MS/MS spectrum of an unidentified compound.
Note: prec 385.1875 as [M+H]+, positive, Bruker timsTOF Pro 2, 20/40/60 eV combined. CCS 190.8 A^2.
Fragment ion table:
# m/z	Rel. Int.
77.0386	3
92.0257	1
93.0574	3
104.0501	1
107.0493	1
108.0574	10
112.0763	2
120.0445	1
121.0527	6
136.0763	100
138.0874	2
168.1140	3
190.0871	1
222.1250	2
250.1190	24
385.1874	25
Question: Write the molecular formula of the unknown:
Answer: C20H24N4O4
Question: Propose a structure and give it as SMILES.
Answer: COc1cccc(N2CC(C(=O)N3CCC(c4nc(C)no4)CC3)CC2=O)c1
Question: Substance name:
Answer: 1-(3-methoxyphenyl)-4-[4-(3-methyl-1,2,4-oxadiazol-5-yl)piperidine-1-carbonyl]pyrrolidin-2-one
